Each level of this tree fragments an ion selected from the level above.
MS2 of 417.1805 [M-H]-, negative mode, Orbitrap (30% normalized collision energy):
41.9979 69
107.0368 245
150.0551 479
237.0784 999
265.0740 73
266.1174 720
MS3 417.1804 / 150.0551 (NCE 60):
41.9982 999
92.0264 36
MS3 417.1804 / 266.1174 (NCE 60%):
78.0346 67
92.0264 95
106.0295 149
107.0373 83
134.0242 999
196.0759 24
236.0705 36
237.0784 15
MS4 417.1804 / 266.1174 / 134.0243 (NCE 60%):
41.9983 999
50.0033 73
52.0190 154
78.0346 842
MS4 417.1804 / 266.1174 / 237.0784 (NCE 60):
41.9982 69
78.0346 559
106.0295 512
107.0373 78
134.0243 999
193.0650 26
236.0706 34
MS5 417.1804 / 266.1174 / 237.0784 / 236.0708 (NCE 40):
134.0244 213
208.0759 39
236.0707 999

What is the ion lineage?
C25H25N2O4-, minus C17H17NO2 gives C8H8NO2-
C25H25N2O4-, minus C8H9NO2 gives C17H16NO2-, minus C10H12 gives C7H4NO2-
C25H25N2O4-, minus C8H9NO2 gives C17H16NO2-, minus C2H5 gives C15H11NO2-, minus H gives C15H10NO2-
- What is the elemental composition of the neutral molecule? C25H26N2O4
- Molecular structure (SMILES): CCOc1ccc(NC(=O)C(Cc2ccccc2)NC(=O)c2ccc(OC)cc2)cc1
